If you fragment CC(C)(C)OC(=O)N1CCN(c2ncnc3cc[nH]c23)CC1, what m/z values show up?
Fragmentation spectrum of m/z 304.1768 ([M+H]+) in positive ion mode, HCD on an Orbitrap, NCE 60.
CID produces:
s above 30% of base peak: 70.065, 135.066, 161.082, 204.124
m 5-30%: 134.071
w below 5%: 120.056, 140.062, 147.067, 163.048, 165.113, 187.098, 248.114
